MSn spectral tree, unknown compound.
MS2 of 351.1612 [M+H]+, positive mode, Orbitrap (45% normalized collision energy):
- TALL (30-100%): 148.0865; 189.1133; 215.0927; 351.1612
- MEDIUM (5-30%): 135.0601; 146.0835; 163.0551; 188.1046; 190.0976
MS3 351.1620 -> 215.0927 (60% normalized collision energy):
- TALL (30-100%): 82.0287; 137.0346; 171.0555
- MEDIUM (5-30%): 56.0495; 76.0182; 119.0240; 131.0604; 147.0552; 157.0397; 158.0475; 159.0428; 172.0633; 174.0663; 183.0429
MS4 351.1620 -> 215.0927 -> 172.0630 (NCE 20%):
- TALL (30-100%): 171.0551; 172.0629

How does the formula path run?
C20H20FN4O+ -(C9H9F)-> C11H11N4O+ -(CH3N2)-> C10H8N2O+
Formula: C20H19FN4O
Smiles: Cc1cc(C)n(-c2ccc(NC(=O)C3CC3c3ccc(F)cc3)cn2)n1
